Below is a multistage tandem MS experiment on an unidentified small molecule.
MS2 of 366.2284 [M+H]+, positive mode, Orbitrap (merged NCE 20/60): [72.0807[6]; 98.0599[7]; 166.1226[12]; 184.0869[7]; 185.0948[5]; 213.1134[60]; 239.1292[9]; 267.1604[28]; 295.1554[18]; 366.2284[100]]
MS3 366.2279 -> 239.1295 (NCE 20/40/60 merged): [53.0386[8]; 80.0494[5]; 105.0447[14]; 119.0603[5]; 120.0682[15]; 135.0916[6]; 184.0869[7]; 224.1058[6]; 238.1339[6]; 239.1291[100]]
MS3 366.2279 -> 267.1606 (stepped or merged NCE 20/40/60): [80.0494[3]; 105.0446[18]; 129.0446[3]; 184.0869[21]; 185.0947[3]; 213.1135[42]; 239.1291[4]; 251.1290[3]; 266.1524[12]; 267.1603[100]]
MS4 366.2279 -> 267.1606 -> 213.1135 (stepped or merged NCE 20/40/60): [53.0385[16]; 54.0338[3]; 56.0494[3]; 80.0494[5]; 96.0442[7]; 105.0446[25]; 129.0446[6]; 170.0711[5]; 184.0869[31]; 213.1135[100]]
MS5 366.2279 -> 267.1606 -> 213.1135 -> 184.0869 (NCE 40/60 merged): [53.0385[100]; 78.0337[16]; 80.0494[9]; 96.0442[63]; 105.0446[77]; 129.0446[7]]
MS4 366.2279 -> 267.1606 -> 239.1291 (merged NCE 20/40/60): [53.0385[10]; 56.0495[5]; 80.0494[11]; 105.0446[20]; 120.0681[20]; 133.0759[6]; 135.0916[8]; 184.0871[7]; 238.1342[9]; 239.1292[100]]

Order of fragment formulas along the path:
C21H28N5O+ -(C7H13NO)-> C14H15N4+
C21H28N5O+ -(C5H9NO)-> C16H19N4+ -(C4H6)-> C12H13N4+ -(CH3N)-> C11H10N3+
C21H28N5O+ -(C5H9NO)-> C16H19N4+ -(C2H4)-> C14H15N4+
formula	C21H27N5O
smiles	CCc1cc(N2CCC(C(=O)N3CCCC3)CC2)nc(-c2ccccn2)n1
